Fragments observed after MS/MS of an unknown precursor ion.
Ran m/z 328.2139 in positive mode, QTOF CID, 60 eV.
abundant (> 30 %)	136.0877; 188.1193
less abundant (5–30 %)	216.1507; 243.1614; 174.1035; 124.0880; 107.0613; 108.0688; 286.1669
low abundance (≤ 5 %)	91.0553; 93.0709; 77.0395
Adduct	[M+H]+
Neutral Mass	327.2059
Precursor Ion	C18H26N5O+
Fragments	216.1507 C13H18N3+, 188.1193 C11H14N3+, 174.1035 C10H12N3+, 136.0877 C7H10N3+, 124.0880 C6H10N3+
Formula	C18H25N5O
Rdbe	9
Groups	aniline nitrogen, pyrrolidine, pyrimidine
Smiles	Cc1cc(N2CC3CCCC3(c3nc(C(C)C)no3)C2)nc(C)n1
